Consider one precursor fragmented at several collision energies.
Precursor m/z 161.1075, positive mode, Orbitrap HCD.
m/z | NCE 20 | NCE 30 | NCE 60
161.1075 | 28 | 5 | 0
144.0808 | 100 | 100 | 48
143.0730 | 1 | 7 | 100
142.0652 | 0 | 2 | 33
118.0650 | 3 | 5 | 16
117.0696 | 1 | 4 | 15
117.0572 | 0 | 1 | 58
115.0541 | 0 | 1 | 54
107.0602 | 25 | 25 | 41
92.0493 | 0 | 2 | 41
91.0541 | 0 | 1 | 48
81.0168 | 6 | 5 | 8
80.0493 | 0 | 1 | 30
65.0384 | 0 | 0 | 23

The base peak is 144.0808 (C10H10N+) when the collision energy is low and 143.0730 (C10H9N+) when it is high.
Question: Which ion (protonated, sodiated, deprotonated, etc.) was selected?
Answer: [M+H]+
Question: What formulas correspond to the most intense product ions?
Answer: 144.0808 C10H10N+, 143.0730 C10H9N+, 118.0650 C8H8N+, 117.0696 C9H9+, 117.0572 C8H7N+, 115.0541 C9H7+, 107.0602 C6H7N2+, 92.0493 C6H6N+
Question: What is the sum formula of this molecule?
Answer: C10H12N2
Question: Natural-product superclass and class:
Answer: Alkaloids > Nicotinic acid alkaloids > Pyridine alkaloids
Question: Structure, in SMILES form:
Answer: c1(C2CC=CCN2)cccnc1
Question: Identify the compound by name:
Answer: Anatabine
Question: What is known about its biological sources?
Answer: Nicotiana tabacum, Nicotiana alata, Nicotiana wigandioides, Nicotiana velutina, among others
